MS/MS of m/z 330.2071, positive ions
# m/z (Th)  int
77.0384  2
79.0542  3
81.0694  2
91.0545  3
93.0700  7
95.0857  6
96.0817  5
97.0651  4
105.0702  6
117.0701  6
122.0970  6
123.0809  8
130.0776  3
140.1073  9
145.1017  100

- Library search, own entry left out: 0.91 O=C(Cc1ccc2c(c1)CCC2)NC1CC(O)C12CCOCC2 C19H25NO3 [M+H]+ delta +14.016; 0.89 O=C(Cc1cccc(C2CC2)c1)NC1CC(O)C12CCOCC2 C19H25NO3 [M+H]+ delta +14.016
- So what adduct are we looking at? [M+H]+
- Formulas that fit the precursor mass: C13H27N7OS (+0.1 ppm), C17H28FNO4 (-1.3 ppm), C20H27NO3 (+2.2 ppm), C10H25F2N7O3 (+3.4 ppm); 18 CHNOPSFCl formulas within 10 ppm
- Formula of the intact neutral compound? C20H27NO3
- Ion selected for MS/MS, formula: C20H28NO3+
- Fragment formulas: 145.1017 C11H13+, 140.1073 C8H14NO+, 123.0809 C8H11O+, 122.0970 C8H12N+, 117.0701 C9H9+, 105.0702 C8H9+, 95.0857 C7H11+, 93.0700 C7H9+
- Notes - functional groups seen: amide; alcohol; benzene ring
- Can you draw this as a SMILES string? O=C(Cc1ccc2c(c1)CCCC2)NC1CC(O)C12CCOCC2
- MS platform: Bruker timsTOF Pro 2
- Collision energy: 40 eV
- CCS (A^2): 181.2
